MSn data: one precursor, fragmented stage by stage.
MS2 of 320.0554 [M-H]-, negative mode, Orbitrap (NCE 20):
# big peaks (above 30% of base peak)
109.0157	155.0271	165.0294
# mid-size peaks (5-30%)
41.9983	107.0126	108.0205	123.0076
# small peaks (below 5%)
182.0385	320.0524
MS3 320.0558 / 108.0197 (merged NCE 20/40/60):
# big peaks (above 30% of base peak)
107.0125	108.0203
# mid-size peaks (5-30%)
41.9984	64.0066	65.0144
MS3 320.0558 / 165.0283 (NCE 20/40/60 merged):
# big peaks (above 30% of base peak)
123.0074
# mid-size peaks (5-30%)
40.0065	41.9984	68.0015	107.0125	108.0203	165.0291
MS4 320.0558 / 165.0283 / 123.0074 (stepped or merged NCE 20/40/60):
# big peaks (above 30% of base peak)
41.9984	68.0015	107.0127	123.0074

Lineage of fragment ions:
C13H11ClN5O3-, minus C8H8ClO gives C5H3N5O2-, minus CH2N2 gives C4HN3O2-
Predicted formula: C13H12ClN5O3. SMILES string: Cc1cc(OCc2nc(-c3nonc3N)no2)cc(C)c1Cl. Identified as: 4-{5-[(4-chloro-3,5-dimethylphenoxy)methyl]-1,2,4-oxadiazol-3-yl}-1,2,5-oxadiazol-3-amine.
